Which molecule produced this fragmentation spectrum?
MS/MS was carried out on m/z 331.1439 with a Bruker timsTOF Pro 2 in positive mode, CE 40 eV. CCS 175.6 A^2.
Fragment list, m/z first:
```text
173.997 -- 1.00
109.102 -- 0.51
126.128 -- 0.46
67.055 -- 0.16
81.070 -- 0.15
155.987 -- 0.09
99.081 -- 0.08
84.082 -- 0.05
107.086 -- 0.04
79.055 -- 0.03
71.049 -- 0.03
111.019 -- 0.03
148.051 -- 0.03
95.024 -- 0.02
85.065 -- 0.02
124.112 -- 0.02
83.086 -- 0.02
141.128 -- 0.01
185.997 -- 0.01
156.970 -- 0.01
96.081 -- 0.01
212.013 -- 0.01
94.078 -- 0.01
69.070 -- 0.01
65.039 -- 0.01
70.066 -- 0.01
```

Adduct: [M+H]+
Neutral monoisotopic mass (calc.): 330.1362
Formula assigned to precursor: C13H23N4O4S+
Assign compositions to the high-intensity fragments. 173.997 C4H4N3O3S+, 126.128 C8H16N+, 109.102 C8H13+
Any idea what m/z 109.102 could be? C8H13+
Which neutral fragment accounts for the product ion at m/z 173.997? C9H19NO
Suggest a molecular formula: C13H22N4O4S
Hydrogen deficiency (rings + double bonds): 5
Molecular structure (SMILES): CCC1(CC)C(NC(=O)c2c[nH]nc2S(N)(=O)=O)CC1OC
